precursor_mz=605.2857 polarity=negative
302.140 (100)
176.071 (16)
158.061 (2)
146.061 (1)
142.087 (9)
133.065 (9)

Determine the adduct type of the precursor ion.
[2M-H]-
Neutral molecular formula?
C17H21NO4
Major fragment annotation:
302.140 C17H20NO4-; 176.071 C10H10NO2-; 142.087 C7H12NO2-; 133.065 C9H9O-
What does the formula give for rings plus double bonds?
8
Q: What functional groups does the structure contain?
carboxylic acid, amide, benzene ring
Enter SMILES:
O=C(O)C(CNC(=O)C1COc2ccccc2C1)CC1CC1
Name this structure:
2-(cyclopropylmethyl)-3-[(3,4-dihydro-2H-1-benzopyran-3-yl)formamido]propanoic acid
MS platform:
Bruker timsTOF Pro 2
Which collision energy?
stepped 20/40/60 eV
CCS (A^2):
241.7
